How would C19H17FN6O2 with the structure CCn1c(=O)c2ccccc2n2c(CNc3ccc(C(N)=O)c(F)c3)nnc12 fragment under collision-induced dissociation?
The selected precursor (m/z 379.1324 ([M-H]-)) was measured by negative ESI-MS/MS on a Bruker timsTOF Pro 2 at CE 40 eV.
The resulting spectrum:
major (> 30 %): [185.0467 [C9H5N4O-]]
moderate (5–30 %): [213.0779 [C11H9N4O-]]
minor (≤ 5 %): [66.0103,142.0413]
Collision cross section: 191.1
